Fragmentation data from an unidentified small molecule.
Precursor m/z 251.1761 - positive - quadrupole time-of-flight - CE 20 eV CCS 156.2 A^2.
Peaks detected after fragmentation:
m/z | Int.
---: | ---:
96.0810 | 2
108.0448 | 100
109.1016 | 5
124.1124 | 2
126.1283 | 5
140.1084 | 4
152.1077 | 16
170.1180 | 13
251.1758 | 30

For [M+H]+ the neutral molecule weighs 251.1761 - 1.0073 = 250.1688.
Even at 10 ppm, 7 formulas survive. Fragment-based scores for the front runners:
C7H22N8S 0.0 ppm, 10%
C14H22N2O2 +2.8 ppm, 97%
C9H23ClN6 +6.2 ppm, 71%
C7H19FN8O +8.9 ppm, 13%
Evidence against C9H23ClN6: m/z 152.1077 is matched only by C9H14NO+ from C14H22N2O2.
The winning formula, C14H22N2O2, shows a +2.8 ppm deviation and RDBE 5.
Identify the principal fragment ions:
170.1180 C9H16NO2+, loss of C5H7N
152.1077 C9H14NO+, loss of C5H9NO
140.1084 C8H14NO+, loss of C6H9NO
126.1283 C8H16N+, loss of C6H7NO2
109.1016 C8H13+, loss of C6H10N2O2
108.0448 C6H6NO+, loss of C8H17NO
Annotated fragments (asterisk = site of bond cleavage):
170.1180 *C(=O)N1CCCC(CCO)CC1
152.1077 *CCC1CCCN(C(*)=O)CC1
140.1084 *N1CCCC(CCO)CC1
126.1283 *CCC1CCCN(*)CC1
The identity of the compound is Cn1cccc1C(=O)N1CCCC(CCO)CC1, formula C14H22N2O2.
